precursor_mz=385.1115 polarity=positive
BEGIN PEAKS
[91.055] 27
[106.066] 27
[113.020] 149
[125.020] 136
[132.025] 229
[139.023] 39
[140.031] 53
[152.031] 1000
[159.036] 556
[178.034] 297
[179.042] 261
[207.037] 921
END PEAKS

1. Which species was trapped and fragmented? [M+H]+
2. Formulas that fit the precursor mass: C19H14F2N4O3 (+2.2 ppm), C15H13FN10S (+3.3 ppm), C11H21F4N2O6P (-8.1 ppm), C12H22Cl2N6O4 (-9.7 ppm); 165 CHNOPSFCl formulas within 10 ppm
3. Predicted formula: C19H14F2N4O3
4. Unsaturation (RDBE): 14
5. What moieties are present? amide; lactam; benzene ring; pyrazole; aryl fluoride
6. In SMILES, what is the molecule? CC1Oc2ccc(NC(=O)c3ccn(-c4ccc(F)cc4F)n3)cc2NC1=O
7. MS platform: Bruker timsTOF Pro 2
8. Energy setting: 60 eV
9. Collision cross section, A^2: 195.4
